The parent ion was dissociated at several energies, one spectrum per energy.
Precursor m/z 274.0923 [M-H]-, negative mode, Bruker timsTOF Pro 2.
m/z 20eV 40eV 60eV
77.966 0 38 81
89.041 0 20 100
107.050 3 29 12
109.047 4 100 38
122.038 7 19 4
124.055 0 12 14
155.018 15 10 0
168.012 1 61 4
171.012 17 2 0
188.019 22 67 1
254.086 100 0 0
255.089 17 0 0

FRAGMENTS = 254.086 C12H16NO3S-; 188.019 C7H7FNO2S-; 168.012 C7H6NO2S-; 109.047 C7H6F-; 77.966 NO2S-
FORMULA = C12H18FNO3S
SMILES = CCCC(O)CNS(=O)(=O)c1ccc(C)cc1F
